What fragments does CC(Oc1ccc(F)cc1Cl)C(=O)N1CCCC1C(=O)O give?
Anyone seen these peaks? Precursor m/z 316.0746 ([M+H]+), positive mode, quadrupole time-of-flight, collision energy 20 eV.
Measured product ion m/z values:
70.0667(193) [C4H8N+]
116.0715(173) [C5H10NO2+]
124.0764(55)
125.0840(26) [C7H11NO+]
142.0872(437) [C7H12NO2+]
153.0789(29) [C8H11NO2+]
170.0819(76)
171.0898(597) [C8H13NO3+]
173.0173(614) [C8H7ClFO+]
242.0756(313) [C12H14ClFNO+]
270.0705(999) [C13H14ClFNO2+]
316.0762(610) [C14H16ClFNO4+]
